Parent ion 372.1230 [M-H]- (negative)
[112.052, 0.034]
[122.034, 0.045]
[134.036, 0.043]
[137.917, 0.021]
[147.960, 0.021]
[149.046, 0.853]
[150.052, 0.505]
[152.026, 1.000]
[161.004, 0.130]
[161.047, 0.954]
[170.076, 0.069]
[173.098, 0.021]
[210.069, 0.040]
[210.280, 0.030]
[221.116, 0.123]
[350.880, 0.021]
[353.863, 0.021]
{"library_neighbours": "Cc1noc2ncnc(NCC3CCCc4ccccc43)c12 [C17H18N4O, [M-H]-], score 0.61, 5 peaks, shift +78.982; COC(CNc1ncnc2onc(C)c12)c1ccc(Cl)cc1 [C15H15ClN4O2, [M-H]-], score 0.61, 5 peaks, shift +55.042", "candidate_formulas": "C18H20ClN5O2 (-0.7 ppm), C13H20ClF4N5O (+2.7 ppm), C16H16F5N5 (-6.2 ppm); 94 CHNOPSFCl formulas within 10 ppm", "formula": "C18H20ClN5O2", "precursor_ion": "C18H19ClN5O2-", "fragments": "170.076 C9H13ClN-; 161.047 C7H5N4O-; 161.004 C9H4ClN-; 152.026 C8H7ClN-; 149.046 C6H5N4O-", "rdbe": "11", "smiles": "Cc1noc2ncnc(NCC(c3cccc(Cl)c3)N3CCOCC3)c12", "name": "N-[2-(3-chlorophenyl)-2-(morpholin-4-yl)ethyl]-3-methyl-[1,2]oxazolo[5,4-d]pyrimidin-4-amine", "instrument": "Bruker timsTOF Pro 2", "collision_energy": "40 eV", "ccs": "196.1"}
